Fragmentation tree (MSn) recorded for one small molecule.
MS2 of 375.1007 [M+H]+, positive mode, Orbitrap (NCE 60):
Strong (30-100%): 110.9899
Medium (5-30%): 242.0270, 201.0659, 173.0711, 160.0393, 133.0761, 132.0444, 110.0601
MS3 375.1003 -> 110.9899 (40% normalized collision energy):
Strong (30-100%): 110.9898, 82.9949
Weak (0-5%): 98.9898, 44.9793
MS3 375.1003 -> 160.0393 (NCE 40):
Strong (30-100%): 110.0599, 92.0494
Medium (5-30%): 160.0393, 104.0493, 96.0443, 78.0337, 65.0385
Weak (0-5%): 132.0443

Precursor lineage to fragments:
C18H19N2O5S+ -(C13H16N2O4)-> C5H3OS+
C18H19N2O5S+ -(C9H13NO3S)-> C9H6NO2+
{"formula": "C18H18N2O5S", "smiles": "C1(O)=C(C(=O)c2cccs2)C(c2ccccn2)N(CCOCCO)C1=O"}
